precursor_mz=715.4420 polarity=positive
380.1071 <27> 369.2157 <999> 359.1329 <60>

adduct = [2M+Na]+
formula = C20H30N2O3
fragments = 369.2157 C20H30N2NaO3+
instrument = Bruker timsTOF Pro 2
collision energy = 20/40/60 eV combined
ccs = 266.1
